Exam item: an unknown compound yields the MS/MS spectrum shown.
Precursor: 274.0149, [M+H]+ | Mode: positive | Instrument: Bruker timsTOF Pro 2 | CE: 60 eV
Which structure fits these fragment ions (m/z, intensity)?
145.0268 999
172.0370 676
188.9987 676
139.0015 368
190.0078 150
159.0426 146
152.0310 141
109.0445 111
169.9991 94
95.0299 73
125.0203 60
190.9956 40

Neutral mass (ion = [M+H]+): 274.0149 - 1.0073 = 273.0076 Da.
The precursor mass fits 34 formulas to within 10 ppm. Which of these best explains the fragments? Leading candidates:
C11H6F3NO2S +1.8 ppm, 100%
C8H5ClFN5O3 +4.1 ppm, 100%
C7H5FN5O4P +4.8 ppm, 100%
C6H7ClF3N5S +4.9 ppm, 100%
Fragment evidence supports C11H6F3NO2S and C8H5ClFN5O3 equally; accepted formula C11H6F3NO2S at +1.8 ppm with RDBE 8.
Product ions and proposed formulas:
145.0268 C7H4F3+, loss of C4H3NO2S
125.0203 C7H3F2+, loss of C4H4FNO2S
109.0445 C7H6F+, loss of C4HF2NO2S
Observed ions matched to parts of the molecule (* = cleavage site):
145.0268 *c1ccc(C(F)(F)F)cc1
Candidate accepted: O=C(O)c1cnc(-c2ccc(C(F)(F)F)cc2)s1, C11H6F3NO2S.
